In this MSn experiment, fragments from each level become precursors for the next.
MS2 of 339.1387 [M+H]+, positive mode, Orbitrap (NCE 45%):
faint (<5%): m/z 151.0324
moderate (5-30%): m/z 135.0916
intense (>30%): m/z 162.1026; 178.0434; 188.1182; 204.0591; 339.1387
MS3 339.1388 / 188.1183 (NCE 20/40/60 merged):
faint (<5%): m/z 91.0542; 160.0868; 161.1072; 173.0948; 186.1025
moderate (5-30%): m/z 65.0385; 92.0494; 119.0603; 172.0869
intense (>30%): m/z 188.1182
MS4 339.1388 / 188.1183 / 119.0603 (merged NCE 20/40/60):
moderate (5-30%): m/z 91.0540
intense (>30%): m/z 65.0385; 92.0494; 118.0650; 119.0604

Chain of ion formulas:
C17H19N6S+, minus C6H5N3S gives C11H14N3+, minus C4H7N gives C7H7N2+
Formula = C17H18N6S
Smiles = n1c(N2CCN(c3ncnc4c3CCC4)CC2)sc2ccncc12
